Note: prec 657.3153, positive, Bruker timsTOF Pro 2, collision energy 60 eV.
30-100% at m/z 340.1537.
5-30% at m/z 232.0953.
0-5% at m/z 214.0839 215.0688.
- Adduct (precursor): [2M+Na]+
- Suggest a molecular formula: C18H23NO4
- Key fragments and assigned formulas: 232.0953 C11H15NNaO3+, 215.0688 C11H12NaO3+
- Write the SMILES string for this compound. O(C)c1ccccc1CC(CNC(=O)C1C2CCCC21)C(=O)O
